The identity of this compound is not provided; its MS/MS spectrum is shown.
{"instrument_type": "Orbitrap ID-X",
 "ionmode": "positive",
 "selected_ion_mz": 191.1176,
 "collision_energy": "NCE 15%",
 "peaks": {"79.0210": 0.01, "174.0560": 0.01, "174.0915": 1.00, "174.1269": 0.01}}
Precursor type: [M+H]+
Identify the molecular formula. C11H14N2O
Propose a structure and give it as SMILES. Cc1[nH]c2ccc(O)cc2c1CCN
Molecule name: 2-Methyl-5-hydroxytryptamine
